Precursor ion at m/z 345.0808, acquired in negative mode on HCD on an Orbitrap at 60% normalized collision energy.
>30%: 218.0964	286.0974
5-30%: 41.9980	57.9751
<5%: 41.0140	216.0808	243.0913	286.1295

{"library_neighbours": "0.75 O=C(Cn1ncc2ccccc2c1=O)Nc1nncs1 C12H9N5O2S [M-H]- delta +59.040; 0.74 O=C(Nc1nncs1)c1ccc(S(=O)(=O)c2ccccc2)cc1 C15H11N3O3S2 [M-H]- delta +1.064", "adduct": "[M-H]-", "neutral_mass": "346.0888", "candidate_formulas": "C9H17F6N2O3P (-0.1 ppm), C19H14N4OS (-2.2 ppm), C20H15N2O2P (+2.8 ppm), C15H16F2O7 (+4.8 ppm); 50 CHNOPSFCl formulas within 5 ppm", "formula": "C19H14N4OS", "fragments": "218.0964 C16H12N-; 216.0808 C16H10N-; 41.9980 CNO-", "smiles": "Cc1ccccc1-c1cc(C(=O)Nc2nncs2)c2ccccc2n1"}
